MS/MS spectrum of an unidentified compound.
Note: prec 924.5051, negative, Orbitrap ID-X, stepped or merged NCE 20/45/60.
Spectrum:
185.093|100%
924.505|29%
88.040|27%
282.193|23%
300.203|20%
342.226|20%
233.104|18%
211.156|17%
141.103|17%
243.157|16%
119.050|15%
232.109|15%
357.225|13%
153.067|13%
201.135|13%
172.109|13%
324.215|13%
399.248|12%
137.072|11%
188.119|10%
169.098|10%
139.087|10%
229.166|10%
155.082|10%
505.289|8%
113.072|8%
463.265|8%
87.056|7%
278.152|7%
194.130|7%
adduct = [M-H]-
neutral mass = 925.5134
fragments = 342.226 C14H28N7O3-; 243.157 C9H19N6O2-; 185.093 C8H13N2O3-; 141.103 C7H13N2O-; 88.040 C3H6NO2-
formula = C43H67N13O10
rdbe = 17
class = Organic Polymers / Polypeptides
smiles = C(CN=C(N)N)CC(NC(=O)CNC)C(=O)NC(C(=O)NC(Cc1ccc(O)cc1)C(=O)NC(C(=O)NC(Cc1cnc[nH]1)C(=O)N1CCCC1C(=O)NC(C)C(=O)O)C(C)CC)C(C)C
